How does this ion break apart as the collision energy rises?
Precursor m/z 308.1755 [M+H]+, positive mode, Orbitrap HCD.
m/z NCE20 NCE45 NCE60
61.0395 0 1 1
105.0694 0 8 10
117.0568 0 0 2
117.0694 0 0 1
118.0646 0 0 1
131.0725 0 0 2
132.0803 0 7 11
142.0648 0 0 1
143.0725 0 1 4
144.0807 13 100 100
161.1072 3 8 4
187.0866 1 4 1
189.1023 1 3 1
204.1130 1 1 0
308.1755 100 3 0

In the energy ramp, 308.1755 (C19H22N3O+) starts as the base peak and 144.0807 (C10H10N+) ends as it.
FRAGMENTS: 144.0807 C10H10N+; 132.0803 C9H10N+
FORMULA: C19H21N3O
SMILES: CC(NC(=O)N1CCC2Cc3ncccc3C21)c1ccccc1
